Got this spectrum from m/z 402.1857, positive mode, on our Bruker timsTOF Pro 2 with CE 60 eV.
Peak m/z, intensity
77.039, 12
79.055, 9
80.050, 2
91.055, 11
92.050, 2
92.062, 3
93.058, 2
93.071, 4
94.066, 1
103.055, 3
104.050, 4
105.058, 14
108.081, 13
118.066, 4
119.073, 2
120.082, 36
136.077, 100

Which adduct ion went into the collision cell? [M+H]+. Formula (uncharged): C21H27N3O3S. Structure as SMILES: CN(C)c1ccc(S(=O)(=O)NCC2CCN(C(=O)Cc3ccccc3)C2)cc1.
